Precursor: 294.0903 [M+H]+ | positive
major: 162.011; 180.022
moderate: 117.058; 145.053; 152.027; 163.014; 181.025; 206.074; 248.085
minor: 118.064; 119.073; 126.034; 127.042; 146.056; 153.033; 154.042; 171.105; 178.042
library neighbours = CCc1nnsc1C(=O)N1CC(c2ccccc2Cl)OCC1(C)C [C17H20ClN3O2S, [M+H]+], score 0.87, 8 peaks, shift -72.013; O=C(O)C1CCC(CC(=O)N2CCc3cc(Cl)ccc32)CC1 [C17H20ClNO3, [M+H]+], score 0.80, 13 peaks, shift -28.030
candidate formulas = C10H13F2N3O5 (+2.4 ppm), C8H15F4N3O2S (+3.1 ppm), C15H16ClNO3 (+3.9 ppm), C11H20NO4PS (-7.0 ppm), C10H16ClF4NO2 (+8.4 ppm); 43 CHNOPSFCl formulas within 10 ppm
formula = C15H16ClNO3
smiles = O=C(CC1(C(=O)O)CCC1)N1CCc2ccc(Cl)cc21
name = 1-[2-(6-chloro-2,3-dihydro-1H-indol-1-yl)-2-oxoethyl]cyclobutane-1-carboxylic acid
instrument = Bruker timsTOF Pro 2
collision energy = 40 eV
